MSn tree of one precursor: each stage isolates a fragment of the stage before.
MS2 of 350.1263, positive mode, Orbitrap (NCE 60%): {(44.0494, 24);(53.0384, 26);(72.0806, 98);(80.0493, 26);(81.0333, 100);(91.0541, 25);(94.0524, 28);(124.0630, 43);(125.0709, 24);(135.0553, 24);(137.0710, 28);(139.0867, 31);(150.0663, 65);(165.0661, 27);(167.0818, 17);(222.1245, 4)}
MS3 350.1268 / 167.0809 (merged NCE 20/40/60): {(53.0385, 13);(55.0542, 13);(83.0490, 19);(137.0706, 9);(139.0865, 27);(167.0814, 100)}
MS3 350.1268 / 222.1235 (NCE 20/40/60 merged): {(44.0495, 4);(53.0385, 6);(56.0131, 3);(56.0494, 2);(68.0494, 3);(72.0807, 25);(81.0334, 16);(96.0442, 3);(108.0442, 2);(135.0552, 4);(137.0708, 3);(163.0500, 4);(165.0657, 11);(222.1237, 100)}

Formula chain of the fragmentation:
C17H21ClN3O3+, minus C9H10ClNO gives C8H11N2O2+
C17H21ClN3O3+, minus C6H5ClO gives C11H16N3O2+
What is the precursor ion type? [M+H]+
Anyone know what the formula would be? C17H20ClN3O3
Structure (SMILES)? C(CN1CC2COCC2(c2nnc(C)o2)C1)Oc1ccc(Cl)cc1
